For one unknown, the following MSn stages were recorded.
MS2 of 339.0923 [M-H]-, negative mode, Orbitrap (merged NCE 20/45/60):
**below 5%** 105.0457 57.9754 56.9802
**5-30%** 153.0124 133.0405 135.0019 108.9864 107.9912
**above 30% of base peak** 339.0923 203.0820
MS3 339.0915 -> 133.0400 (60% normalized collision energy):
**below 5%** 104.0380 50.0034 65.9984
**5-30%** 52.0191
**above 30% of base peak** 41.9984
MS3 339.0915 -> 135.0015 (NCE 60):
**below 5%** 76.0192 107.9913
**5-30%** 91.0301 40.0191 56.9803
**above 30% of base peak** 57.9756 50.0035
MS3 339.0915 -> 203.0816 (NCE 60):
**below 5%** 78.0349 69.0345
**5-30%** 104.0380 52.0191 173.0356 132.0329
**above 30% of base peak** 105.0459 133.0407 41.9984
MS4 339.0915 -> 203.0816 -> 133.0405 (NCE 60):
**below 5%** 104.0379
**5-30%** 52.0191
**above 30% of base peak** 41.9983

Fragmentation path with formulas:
C17H15N4O2S- -(C10H10N2OS)-> C7H5N2O-
C17H15N4O2S- -(C11H12N2O2)-> C6H3N2S-
C17H15N4O2S- -(C6H4N2S)-> C11H11N2O2- -(C4H6O)-> C7H5N2O-
Question: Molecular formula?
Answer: C17H16N4O2S
Question: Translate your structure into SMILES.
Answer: c1c(C(=O)Nc2ccc(NC(=O)CCC)cc2)ccc2nsnc12
